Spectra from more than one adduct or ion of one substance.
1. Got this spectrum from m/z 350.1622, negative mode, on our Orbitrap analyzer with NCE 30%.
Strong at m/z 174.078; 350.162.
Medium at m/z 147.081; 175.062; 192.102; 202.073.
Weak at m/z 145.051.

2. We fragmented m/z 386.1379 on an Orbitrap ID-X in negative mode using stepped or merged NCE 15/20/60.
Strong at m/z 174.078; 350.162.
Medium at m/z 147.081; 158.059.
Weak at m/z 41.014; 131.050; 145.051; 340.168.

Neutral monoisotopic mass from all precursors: 351.1695 from 350.1622 as [M-H]-; 351.1685 from 386.1379 as [M+Cl]-.
1. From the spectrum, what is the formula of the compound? C19H21N5O2
2. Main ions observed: from the [M-H]- precursor, 202.073 C9H8N5O-, 192.102 C11H14NO2-, 175.062 C8H7N4O-, 174.078 C8H8N5-, 147.081 C10H11O-
3. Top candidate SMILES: CC(O)(CCc1ccccc1)C(=O)NCc1nc(-c2ccccn2)n[nH]1
